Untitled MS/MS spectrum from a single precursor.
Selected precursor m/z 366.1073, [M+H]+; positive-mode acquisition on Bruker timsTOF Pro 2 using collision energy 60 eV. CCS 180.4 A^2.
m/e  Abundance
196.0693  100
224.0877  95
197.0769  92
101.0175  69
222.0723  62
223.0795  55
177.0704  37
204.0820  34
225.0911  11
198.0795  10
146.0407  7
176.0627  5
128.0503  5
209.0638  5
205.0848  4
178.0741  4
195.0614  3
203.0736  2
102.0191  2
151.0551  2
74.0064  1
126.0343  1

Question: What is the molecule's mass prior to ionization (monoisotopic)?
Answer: 365.0998
Question: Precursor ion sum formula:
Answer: C20H17FN3OS+
Question: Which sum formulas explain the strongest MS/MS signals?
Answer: 224.0877 C15H11FN+; 223.0795 C15H10FN+; 222.0723 C15H9FN+
Question: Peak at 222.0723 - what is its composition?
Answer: C15H9FN+
Question: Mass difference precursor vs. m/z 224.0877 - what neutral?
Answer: C5H6N2OS
Question: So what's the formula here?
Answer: C20H16FN3OS
Question: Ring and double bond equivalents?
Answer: 14
Question: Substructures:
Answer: amide; benzene ring; indole; thiazole; aryl fluoride
Question: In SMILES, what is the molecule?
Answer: O=C(CCc1c(-c2ccc(F)cc2)[nH]c2ccccc12)Nc1nccs1
